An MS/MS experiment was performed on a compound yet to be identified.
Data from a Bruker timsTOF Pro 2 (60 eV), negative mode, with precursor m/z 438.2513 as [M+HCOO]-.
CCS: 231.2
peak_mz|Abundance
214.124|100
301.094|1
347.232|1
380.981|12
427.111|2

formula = C23H31N5O
smiles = CC(C)c1ccc2c(c1)C(NC(=O)NC1CCN(c3cccnn3)CC1)CCC2
